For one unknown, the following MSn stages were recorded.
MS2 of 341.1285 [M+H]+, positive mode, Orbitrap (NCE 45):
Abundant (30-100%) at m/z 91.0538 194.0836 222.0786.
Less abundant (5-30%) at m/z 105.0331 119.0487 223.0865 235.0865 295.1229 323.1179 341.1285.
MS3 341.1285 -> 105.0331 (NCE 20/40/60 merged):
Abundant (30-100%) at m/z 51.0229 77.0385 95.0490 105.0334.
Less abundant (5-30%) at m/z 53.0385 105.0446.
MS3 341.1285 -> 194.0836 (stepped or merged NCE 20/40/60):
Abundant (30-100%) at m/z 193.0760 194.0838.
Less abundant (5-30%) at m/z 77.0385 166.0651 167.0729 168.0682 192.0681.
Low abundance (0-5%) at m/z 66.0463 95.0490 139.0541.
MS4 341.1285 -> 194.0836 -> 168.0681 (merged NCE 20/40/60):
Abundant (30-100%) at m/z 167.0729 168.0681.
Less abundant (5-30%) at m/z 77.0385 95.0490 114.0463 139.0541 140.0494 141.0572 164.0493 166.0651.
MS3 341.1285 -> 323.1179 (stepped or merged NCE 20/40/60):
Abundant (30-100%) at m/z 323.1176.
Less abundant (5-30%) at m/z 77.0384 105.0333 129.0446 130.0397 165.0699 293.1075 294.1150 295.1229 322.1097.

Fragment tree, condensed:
C22H17N2O2+ -(C15H12N2O)-> C7H5O+
C22H17N2O2+ -(C9H7O2)-> C13H10N2+ -(C2H2)-> C11H8N2+
C22H17N2O2+ -(H2O)-> C22H15N2O+
Best-fit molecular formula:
C22H16N2O2
Structure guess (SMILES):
O=C(COc1cccc(-c2cnc3ccccc3n2)c1)c1ccccc1
